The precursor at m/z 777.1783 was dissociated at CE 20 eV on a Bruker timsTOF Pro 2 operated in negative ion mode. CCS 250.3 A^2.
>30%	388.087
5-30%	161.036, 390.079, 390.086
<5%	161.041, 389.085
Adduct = [2M-H]-
Neutral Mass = 389.0942
Formula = C19H17ClFN3O3
